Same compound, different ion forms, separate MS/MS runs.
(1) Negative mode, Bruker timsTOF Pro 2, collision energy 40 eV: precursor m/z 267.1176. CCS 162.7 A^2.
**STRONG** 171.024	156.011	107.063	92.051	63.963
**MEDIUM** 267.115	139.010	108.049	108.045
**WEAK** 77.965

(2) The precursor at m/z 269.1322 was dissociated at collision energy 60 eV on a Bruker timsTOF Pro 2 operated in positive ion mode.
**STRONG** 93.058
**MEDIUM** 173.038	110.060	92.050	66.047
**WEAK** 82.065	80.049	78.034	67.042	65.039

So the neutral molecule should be 268.1249 from 267.1176 as [M-H]-; 268.1249 from 269.1322 as [M+H]+.
Give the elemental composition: C13H20N2O2S. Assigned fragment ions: from the [M+H]+ precursor, 173.038 C6H9N2O2S+; 93.058 C6H7N+; 92.050 C6H6N+; 78.034 C5H4N+; 66.047 C5H6+. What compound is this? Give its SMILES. CCC1CCCC1NS(=O)(=O)c1ccc(C)nc1.
